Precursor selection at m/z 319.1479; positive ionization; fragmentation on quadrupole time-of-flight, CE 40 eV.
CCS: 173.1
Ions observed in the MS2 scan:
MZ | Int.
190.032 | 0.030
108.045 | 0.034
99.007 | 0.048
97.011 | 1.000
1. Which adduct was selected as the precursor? [M+H]+
2. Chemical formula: C17H22N2O2S
3. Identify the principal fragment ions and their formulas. 190.032 C10H8NOS+, 108.045 C6H6NO+, 97.011 C5H5S+
4. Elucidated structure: CC1CN(C(=O)c2cccn2Cc2cccs2)CC(C)(C)O1
